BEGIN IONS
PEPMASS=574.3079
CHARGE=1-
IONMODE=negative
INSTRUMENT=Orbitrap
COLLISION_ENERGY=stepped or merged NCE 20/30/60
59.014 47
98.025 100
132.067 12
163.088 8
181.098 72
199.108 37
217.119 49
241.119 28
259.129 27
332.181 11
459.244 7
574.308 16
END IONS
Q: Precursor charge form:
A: [M-H]-
Q: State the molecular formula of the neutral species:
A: C25H45N5O10
Q: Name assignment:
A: MFO-1
Q: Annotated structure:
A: CC(=O)N(O)CCCCCNC(=O)CCC(=O)N(O)CCCCCNC(=O)CCC(=O)N(O)CCCCC(=O)O
